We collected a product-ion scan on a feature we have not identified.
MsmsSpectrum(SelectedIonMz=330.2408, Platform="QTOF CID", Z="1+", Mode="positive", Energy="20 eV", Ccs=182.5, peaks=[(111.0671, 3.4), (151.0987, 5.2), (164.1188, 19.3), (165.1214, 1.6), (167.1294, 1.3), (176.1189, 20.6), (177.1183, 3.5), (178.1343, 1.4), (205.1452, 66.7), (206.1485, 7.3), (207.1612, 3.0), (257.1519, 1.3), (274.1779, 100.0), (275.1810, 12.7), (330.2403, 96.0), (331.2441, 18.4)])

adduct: [M+H]+
formula: C17H27N7
name: 6-{1-[(1-tert-butyl-1H-1,2,4-triazol-5-yl)methyl]pyrrolidin-2-yl}-N,N-dimethylpyridazin-3-amine
smiles: CN(C)c1ccc(C2CCCN2Cc2ncnn2C(C)(C)C)nn1
